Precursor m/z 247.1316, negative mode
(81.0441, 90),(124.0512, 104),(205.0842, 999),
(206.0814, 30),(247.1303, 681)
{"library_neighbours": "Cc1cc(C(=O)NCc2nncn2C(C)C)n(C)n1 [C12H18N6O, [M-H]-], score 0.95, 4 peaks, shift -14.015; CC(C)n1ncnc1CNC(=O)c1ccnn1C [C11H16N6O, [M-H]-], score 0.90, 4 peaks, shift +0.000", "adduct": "[M-H]-", "formula": "C11H16N6O", "precursor_ion": "C11H15N6O-", "fragments": "205.0842 C8H9N6O-; 124.0512 C5H6N3O-; 81.0441 C4H5N2-", "neutral_losses": "C3H6 (propene) to 205.0842", "smiles": "Cc1cc(C(=O)NCc2nncn2C(C)C)[nH]n1", "instrument": "Bruker timsTOF Pro 2", "collision_energy": "20 eV", "ccs": "179.4"}
